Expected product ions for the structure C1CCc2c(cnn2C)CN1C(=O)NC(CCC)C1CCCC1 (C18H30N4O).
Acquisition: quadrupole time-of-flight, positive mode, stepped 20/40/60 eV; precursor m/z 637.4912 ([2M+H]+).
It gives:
109.0769|5
152.1187|23
178.0984|3
195.1251|3
319.2499|100
